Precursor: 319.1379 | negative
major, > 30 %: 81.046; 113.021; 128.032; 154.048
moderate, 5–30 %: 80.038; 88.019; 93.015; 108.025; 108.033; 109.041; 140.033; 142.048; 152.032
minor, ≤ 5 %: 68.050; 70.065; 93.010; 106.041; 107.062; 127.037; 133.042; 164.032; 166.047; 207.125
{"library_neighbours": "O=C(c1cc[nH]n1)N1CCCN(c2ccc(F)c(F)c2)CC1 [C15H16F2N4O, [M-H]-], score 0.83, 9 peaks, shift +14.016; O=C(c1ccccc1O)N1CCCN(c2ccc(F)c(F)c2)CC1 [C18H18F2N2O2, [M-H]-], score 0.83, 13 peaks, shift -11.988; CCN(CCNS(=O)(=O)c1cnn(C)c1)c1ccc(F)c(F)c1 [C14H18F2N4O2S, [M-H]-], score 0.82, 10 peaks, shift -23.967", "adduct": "[M-H]-", "candidate_formulas": "C16H18F2N4O (+1.0 ppm), C16H26F2S2 (+2.4 ppm), C15H22F2O5 (+5.1 ppm); 39 CHNOPSFCl formulas within 10 ppm", "formula": "C16H18F2N4O", "fragments": "128.032 C6H4F2N-, 113.021 C6H3F2-, 81.046 C4H5N2-", "groups": "amide; aniline nitrogen; benzene ring; pyrazole; aryl fluoride", "smiles": "Cc1[nH]ncc1C(=O)N1CCCN(c2ccc(F)c(F)c2)CC1", "instrument": "Bruker timsTOF Pro 2", "collision_energy": "60 eV", "ccs": "176.5"}
